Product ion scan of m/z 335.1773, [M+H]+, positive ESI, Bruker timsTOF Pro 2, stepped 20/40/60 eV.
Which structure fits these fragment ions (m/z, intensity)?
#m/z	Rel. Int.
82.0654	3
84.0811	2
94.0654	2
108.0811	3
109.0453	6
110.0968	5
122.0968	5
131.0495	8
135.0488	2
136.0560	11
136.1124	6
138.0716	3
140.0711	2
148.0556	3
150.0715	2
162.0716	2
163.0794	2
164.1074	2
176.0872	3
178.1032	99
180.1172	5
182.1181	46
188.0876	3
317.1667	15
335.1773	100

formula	C18H23FN2O3
smiles	Cc1cc(F)ccc1N1CCCC(N2CCCC(C(=O)O)C2)C1=O
